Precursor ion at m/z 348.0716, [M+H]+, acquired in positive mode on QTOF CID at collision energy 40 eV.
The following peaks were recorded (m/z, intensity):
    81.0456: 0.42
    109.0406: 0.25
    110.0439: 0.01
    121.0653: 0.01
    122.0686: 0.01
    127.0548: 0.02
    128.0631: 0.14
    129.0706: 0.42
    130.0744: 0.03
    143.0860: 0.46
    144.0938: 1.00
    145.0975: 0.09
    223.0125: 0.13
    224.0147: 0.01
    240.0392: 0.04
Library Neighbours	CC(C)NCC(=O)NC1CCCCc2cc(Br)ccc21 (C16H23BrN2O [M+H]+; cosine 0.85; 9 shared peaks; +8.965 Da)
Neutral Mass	347.0633
Formula	C16H18BrN3O
Fragments	144.0938 C11H12+, 143.0860 C11H11+, 129.0706 C10H9+, 109.0406 C5H5N2O+, 81.0456 C4H5N2+
Smiles	Cc1cc(C2CCCN2C(=O)Cc2ccn[nH]2)ccc1Br
